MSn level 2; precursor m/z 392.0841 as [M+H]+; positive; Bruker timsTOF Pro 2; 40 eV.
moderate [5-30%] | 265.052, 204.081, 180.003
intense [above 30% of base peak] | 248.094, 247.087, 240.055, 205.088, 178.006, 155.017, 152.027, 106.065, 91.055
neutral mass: 391.0757
candidate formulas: C18H16Cl2FN5 (+0.4 ppm), C17H15F5NO2P (+2.0 ppm), C18H18ClN3O3S (+2.8 ppm), C13H19Cl2N7OS (+5.0 ppm), C17H15F2N5S2 (+8.0 ppm); 174 CHNOPSFCl formulas within 10 ppm
formula: C18H18ClN3O3S
fragments: 247.087 C16H11N2O+; 178.006 C9H5ClNO+; 155.017 C7H7O2S+; 106.065 C7H8N+; 91.055 C7H7+
smiles: C(=O)(NCc1cccc(S(=O)(=O)N(C)C)c1)c1[nH]c2ccccc2c1Cl
